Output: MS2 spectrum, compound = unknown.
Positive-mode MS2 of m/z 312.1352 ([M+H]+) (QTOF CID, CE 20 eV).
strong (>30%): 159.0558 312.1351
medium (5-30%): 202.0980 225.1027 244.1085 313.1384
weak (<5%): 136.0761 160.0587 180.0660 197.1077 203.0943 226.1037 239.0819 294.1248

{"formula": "C17H17N3O3", "groups": "amide, benzene ring, morpholine, furan, imidazole", "smiles": "Cn1cnc2cc(C(=O)N3CCOC(c4ccco4)C3)ccc21", "name": "5-[2-(furan-2-yl)morpholine-4-carbonyl]-1-methyl-1H-1,3-benzodiazole"}
